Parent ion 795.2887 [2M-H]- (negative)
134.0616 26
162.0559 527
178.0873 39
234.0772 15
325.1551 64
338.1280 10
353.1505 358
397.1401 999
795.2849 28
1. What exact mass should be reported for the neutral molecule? 398.1478
2. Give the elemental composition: C21H22N2O6
3. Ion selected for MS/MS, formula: C42H43N4O12-
4. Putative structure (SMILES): COc1ccc(CNC(=O)CCN2C(=O)C(C)Oc3ccccc32)cc1C(=O)O
5. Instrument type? Bruker timsTOF Pro 2
6. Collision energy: stepped 20/40/60 eV
7. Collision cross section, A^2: 264.8
